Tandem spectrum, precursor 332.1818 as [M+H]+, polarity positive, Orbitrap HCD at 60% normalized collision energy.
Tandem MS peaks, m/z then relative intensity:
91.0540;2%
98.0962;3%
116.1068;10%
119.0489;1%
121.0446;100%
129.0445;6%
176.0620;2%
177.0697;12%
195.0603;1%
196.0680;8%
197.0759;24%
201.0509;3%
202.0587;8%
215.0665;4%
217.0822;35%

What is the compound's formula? C20H23F2NO. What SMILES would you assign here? CC(OCCN1CCCC1)(c1ccc(F)cc1)c1ccc(F)cc1.
